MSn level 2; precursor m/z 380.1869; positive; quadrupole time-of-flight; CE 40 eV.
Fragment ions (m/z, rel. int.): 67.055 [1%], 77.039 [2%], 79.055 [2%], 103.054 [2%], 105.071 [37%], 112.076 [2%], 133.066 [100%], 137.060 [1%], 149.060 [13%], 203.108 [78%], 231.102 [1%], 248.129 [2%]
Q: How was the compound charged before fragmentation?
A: [M+H]+
Q: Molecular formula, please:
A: C23H25NO4
Q: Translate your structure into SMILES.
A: O=C(NC1CCOc2ccccc21)C1(c2ccc3c(c2)OCCO3)CCCC1
